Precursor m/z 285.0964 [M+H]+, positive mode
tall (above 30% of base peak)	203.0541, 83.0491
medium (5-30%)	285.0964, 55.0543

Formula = C12H11F3N4O
Fragments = 203.0541 C7H6F3N4+, 83.0491 C5H7O+, 55.0543 C4H7+
Smiles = FC(F)(F)c1ccc2c(NC(=O)C3CC3C)n[nH]c2n1
Instrument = Orbitrap ID-X
Collision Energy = 20% (normalized)
